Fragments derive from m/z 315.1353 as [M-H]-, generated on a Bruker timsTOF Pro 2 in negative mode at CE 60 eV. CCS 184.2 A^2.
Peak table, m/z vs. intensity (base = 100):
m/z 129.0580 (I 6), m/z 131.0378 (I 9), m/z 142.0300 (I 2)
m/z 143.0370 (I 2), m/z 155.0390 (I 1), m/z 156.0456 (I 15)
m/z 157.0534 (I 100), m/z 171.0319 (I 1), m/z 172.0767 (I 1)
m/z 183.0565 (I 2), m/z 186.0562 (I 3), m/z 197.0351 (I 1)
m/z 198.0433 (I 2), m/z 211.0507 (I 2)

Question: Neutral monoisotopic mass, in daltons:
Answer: 316.1423
Question: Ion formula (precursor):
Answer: C17H19N2O4-
Question: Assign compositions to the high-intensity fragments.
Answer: 186.0562 C11H8NO2-, 157.0534 C10H7NO-, 156.0456 C10H6NO-, 129.0580 C9H7N-
Question: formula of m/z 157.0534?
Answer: C10H7NO-
Question: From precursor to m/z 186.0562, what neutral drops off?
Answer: C6H11NO2
Question: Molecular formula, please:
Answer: C17H20N2O4
Question: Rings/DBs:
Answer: 9
Question: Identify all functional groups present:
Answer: carboxylic acid, amide, methoxy, benzene ring, pyridine
Question: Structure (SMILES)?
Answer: COc1ccc2cc(C(=O)NC(C(=O)O)C(C)C)c(C)nc2c1
